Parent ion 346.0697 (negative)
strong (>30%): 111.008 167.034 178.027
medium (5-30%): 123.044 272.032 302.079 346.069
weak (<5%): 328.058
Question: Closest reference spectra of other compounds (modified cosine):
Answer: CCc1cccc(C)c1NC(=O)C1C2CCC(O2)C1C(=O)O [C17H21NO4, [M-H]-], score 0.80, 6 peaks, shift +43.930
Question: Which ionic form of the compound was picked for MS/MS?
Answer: [M-H]-
Question: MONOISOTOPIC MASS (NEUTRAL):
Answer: 347.0781
Question: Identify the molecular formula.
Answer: C15H13F4NO4
Question: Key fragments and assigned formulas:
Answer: 328.058 C15H10F4NO3-; 302.079 C14H12F4NO2-; 272.032 C15H5F3NO-; 123.044 C7H7O2-; 111.008 C5H3O3-
Question: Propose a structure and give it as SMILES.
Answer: O=C(O)C1C2CCC(O2)C1C(=O)Nc1ccc(F)c(C(F)(F)F)c1
Question: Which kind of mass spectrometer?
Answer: Orbitrap ID-X
Question: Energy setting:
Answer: NCE 20
